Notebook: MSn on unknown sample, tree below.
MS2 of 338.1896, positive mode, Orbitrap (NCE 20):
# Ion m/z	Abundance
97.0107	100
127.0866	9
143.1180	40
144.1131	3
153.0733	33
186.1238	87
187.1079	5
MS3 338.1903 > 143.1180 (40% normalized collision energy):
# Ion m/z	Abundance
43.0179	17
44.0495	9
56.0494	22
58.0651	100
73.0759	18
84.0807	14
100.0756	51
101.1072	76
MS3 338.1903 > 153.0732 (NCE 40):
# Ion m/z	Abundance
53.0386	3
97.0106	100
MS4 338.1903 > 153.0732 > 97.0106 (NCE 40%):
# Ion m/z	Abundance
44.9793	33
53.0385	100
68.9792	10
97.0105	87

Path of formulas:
C17H28N3O2S+ -(C10H13NOS)-> C7H15N2O+
C17H28N3O2S+ -(C8H15N3O2)-> C9H13S+ -(C4H8)-> C5H5S+
Question: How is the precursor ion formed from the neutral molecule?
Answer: [M+H]+
Question: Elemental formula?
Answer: C17H27N3O2S
Question: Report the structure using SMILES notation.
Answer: CC(=O)N1CCCN(C(=O)NC(CC(C)C)c2cccs2)CC1
